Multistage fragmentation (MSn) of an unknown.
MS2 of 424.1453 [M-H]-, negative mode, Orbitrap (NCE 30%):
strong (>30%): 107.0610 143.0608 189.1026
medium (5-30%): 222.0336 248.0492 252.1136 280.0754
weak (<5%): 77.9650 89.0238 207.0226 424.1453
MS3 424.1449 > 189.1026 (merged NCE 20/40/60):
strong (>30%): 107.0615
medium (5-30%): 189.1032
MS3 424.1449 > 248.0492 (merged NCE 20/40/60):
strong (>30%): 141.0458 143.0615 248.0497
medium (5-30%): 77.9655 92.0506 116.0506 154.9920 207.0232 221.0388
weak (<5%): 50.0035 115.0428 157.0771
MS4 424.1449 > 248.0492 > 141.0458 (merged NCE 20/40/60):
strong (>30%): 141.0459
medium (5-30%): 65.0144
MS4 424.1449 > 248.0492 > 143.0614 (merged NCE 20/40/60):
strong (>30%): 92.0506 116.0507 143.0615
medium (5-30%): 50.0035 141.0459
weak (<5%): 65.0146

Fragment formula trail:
C21H22N5O3S- -(C10H9N3O2S)-> C11H13N2O-
C21H22N5O3S- -(C10H12N2O)-> C11H10N3O2S- -(C2H5NO2S)-> C9H5N2-
C21H22N5O3S- -(C10H12N2O)-> C11H10N3O2S- -(C2H3NO2S)-> C9H7N2-
Q: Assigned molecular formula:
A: C21H23N5O3S
Q: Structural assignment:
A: Cc1ccc(NC(=O)C2CCCN(S(=O)(=O)c3cnn(-c4ccccc4)c3)C2)nc1
